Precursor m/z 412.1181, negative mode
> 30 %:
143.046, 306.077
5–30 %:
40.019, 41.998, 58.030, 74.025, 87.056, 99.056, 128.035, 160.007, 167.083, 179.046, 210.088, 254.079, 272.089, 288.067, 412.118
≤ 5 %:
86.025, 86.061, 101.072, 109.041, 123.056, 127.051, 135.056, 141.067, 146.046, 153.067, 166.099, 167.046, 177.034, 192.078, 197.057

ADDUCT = [M-H]-
NEUTRAL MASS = 413.1257
FORMULA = C17H23N3O7S
PRECURSOR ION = C17H22N3O7S-
FRAGMENTS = 306.077 C10H16N3O6S-, 272.089 C10H14N3O6-, 254.079 C10H12N3O5-, 210.088 C9H12N3O3-, 143.046 C5H7N2O3-, 128.035 C5H6NO3-, 74.025 C2H4NO2-, 58.030 C2H4NO-
SMILES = NC(CCC(=O)NC(CSCc1ccc(O)cc1)C(=O)NCC(=O)O)C(=O)O
NAME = S-(4-Hydroxybenzyl)glutathione
REPORTED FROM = Gastrodia elata
INSTRUMENT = Orbitrap ID-X, MSn scans merged into one pseudo-MS2
COLLISION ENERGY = merged NCE 20/30/40/60
